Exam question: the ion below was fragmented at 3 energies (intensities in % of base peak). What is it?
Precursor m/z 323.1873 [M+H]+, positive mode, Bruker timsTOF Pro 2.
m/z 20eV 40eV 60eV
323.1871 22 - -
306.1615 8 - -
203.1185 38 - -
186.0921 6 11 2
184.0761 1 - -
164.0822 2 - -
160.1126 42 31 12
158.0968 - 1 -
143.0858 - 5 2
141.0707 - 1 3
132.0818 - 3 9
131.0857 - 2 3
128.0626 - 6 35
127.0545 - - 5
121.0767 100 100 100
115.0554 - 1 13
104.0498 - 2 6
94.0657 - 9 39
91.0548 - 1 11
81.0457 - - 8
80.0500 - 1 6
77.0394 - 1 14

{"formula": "C19H22N4O", "smiles": "O=C(NC1CCCc2cn[nH]c21)N1CCC=C(c2ccccc2)C1"}
